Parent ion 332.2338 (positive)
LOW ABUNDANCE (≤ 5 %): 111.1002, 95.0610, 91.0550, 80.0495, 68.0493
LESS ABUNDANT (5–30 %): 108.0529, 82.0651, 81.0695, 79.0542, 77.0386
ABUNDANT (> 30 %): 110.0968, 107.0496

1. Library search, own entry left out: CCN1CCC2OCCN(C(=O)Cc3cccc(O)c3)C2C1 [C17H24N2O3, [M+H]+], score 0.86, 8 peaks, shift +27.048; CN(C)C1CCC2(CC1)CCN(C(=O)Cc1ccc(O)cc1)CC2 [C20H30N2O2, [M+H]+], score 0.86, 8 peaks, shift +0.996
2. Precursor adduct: [M+H]+
3. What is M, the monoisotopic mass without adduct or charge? 331.2260
4. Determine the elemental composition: C19H29N3O2
5. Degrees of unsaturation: 7
6. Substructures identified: amide; secondary amine; benzene ring; pyrrolidine
7. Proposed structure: O(CC)c1ccc(CN(C)C(=O)CNC2CCNC23CCC3)cc1
8. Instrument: Bruker timsTOF Pro 2
9. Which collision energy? 60 eV
10. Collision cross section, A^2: 184.6
